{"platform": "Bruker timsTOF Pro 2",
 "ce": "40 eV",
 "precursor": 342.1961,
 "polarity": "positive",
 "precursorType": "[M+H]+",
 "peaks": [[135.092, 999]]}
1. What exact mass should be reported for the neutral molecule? 341.1885
2. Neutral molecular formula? C15H27N5O2S
3. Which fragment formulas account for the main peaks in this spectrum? 135.092 C8H11N2+
4. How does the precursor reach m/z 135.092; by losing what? C7H17N3O2S
5. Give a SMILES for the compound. C1CN(Cc2cc3n(n2)CCCC3)CCN(S(=O)(=O)N(C)C)C1
